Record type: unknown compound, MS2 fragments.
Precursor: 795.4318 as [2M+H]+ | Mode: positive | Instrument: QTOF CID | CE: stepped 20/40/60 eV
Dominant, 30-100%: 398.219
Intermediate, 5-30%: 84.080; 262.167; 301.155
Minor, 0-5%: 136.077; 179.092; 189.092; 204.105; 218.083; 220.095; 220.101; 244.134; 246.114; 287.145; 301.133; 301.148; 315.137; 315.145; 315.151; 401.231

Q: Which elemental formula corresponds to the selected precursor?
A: C42H55N10O6+
Q: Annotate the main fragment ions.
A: 398.219 C21H28N5O3+; 262.167 C13H20N5O+; 84.080 C5H10N+
Q: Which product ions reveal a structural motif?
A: 84.080 = tetrahydropyridinium (piperidine type)
Q: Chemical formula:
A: C21H27N5O3
Q: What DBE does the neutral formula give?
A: 11
Q: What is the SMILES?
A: Cc1c(C(=O)N2CCCC2c2cccc3c2OCCO3)nnn1C1CCNCC1
Q: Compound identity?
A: 4-{4-[2-(2,3-dihydro-1,4-benzodioxin-5-yl)pyrrolidine-1-carbonyl]-5-methyl-1H-1,2,3-triazol-1-yl}piperidine
